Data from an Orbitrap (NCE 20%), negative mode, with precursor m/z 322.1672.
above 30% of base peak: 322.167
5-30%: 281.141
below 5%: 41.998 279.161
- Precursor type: [M-H]-
- Predicted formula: C18H21N5O
- What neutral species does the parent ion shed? C2H3N (acetonitrile) to 281.141
- Assigned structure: Cc1nnc(-c2nnc(NCC3CCCCC3)c3ccccc23)o1
- Identity: N-(CYCLOHEXYLMETHYL)-4-(5-METHYL-1,3,4-OXADIAZOL-2-YL)PHTHALAZIN-1-AMINE
